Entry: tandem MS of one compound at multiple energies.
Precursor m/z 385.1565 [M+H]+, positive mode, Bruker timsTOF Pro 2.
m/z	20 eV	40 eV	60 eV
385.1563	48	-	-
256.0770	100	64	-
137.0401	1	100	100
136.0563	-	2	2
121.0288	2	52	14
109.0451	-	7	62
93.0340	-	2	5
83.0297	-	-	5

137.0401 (C8H6FO+) becomes the base peak at high energy, while 256.0770 (C15H11FNO2+) holds that role at low energy.
FRAGMENTS	256.0770 C15H11FNO2+; 137.0401 C8H6FO+; 121.0288 C7H5O2+; 109.0451 C7H6F+
FORMULA	C21H21FN2O4
SMILES	Cc1cc(F)cc(C(=O)Nc2ccc(C(=O)N3CCC(C(=O)O)CC3)cc2)c1
NAME	1-[4-(3-fluoro-5-methylbenzamido)benzoyl]piperidine-4-carboxylic acid
